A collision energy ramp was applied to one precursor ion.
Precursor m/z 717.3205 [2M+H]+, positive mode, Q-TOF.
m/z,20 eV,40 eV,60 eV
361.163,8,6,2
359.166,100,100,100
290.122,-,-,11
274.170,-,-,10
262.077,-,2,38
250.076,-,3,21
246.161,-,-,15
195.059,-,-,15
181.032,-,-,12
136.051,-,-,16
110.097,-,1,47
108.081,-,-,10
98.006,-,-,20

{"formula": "C17H22N6OS", "smiles": "C=CCn1cc(C(=O)N(Cc2nccs2)C2CC23CCNCC3)nn1", "name": "N-{6-azaspiro[2.5]octan-1-yl}-1-(prop-2-en-1-yl)-N-[(1,3-thiazol-2-yl)methyl]-1H-1,2,3-triazole-4-carboxamide"}
